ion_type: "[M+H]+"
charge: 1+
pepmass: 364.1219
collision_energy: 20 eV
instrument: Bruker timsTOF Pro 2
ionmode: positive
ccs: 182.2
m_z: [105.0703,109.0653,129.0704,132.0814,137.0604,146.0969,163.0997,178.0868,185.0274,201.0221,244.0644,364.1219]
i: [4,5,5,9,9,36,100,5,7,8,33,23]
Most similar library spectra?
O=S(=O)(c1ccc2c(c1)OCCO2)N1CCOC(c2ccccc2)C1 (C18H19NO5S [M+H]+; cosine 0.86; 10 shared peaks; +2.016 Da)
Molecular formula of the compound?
C18H21NO5S
Annotate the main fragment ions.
244.0644 C10H14NO4S+; 163.0997 C10H13NO+; 146.0969 C10H12N+
Neutral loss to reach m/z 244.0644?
C8H8O
What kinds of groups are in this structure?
methoxy; sulfonamide; benzene ring; morpholine
Write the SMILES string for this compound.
COc1ccc(OC)c(S(=O)(=O)N2CCOC(c3ccccc3)C2)c1
Identified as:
4-(2,5-dimethoxybenzenesulfonyl)-2-phenylmorpholine
